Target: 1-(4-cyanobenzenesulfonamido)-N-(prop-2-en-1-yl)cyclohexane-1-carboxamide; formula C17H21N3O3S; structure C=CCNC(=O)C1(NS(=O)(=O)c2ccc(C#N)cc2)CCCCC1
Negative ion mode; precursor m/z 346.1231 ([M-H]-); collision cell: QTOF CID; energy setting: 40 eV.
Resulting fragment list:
282.1598/2.0;225.1027/2.4;197.1081/38.2;181.0073/72.1;169.0762/2.6;165.9969/4.4;157.0769/8.0;118.0302/6.0;117.0462/100.0;116.0506/2.6;102.0344/9.7
